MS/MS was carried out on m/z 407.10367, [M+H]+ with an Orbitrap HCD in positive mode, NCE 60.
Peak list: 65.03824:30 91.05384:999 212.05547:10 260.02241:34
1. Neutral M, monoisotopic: 406.0963
2. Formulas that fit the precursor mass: C20H17F3N2O2S (+0.3 ppm), C12H19ClF4N6OS (-0.4 ppm), C12H16F2N8O4S (-4.8 ppm); 111 CHNOPSFCl formulas within 5 ppm
3. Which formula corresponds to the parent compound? C20H17F3N2O2S
4. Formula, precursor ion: C20H18F3N2O2S+
5. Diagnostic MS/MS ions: 91.05384 = benzyl/tropylium
6. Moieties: benzene ring; pyrimidine; trifluoromethyl
7. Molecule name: BETP
8. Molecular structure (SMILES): n1c(C(F)(F)F)cc(-c2cccc(OCc3ccccc3)c2)nc1[S+]([O-])CC
